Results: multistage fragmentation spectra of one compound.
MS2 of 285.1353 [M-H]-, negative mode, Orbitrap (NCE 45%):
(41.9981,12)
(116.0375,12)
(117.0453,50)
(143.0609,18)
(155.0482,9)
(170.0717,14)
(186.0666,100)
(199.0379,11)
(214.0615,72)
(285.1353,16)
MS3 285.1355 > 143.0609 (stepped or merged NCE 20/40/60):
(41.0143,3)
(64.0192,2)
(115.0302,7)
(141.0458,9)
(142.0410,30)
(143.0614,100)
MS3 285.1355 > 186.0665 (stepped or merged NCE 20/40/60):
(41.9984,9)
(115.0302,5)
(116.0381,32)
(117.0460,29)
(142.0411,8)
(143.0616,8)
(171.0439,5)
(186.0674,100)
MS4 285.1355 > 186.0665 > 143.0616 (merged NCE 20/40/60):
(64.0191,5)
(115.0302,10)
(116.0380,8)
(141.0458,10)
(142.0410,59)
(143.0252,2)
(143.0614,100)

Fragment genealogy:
C15H17N4O2- -(C5H9NO)-> C10H8N3O- -(CHNO)-> C9H7N2-
Which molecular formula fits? C15H18N4O2
Which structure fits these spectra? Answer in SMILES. CC(NC(=O)c1ccc2cn[nH]c2c1)C(=O)N1CCCC1
